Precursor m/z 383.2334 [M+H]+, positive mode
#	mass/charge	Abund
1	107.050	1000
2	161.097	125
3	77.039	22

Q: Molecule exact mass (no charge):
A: 382.2256
Q: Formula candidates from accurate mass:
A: C23H30N2O3 (+1.3 ppm), C13H31FN8O2S (-3.5 ppm), C15H35ClN6OS (-5.3 ppm), C19H36ClFO4 (-6.5 ppm), C11H27F5N8O (+8.7 ppm); 48 CHNOPSFCl formulas within 10 ppm
Q: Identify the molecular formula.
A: C23H30N2O3
Q: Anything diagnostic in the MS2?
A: 107.050 = hydroxybenzyl; 77.039 = phenyl
Q: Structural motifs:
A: amide, tertiary amine, benzene ring, piperidine, furan
Q: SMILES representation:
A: Cc1cc(C(=O)NC2CCN(Cc3ccc(OCC4CC4)cc3)CC2)c(C)o1
Q: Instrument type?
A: Bruker timsTOF Pro 2
Q: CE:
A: 40 eV
Q: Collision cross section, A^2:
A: 204.4
